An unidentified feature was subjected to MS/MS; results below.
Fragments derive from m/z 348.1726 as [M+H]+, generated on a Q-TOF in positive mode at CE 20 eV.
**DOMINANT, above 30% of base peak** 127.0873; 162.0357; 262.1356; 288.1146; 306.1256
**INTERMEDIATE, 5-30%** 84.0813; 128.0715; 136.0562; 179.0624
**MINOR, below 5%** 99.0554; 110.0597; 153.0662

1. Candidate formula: C18H22FN3O3
2. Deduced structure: CC(C)OC(=O)N1CCC(NC(=O)c2cc3c(F)cccc3[nH]2)CC1
